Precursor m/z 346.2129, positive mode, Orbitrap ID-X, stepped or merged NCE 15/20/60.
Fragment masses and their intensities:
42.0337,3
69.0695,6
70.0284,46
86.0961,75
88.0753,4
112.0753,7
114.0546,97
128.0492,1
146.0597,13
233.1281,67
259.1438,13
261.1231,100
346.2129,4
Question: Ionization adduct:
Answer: [M+H]+
Question: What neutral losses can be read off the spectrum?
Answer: C5H11N (piperidine) to 261.1231, C4H9NO (morpholine) to 259.1438
Question: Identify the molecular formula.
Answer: C19H27N3O3
Question: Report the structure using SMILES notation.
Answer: O=C(NC(Cc1ccccc1)C(=O)N1CCCCC1)N1CCOCC1
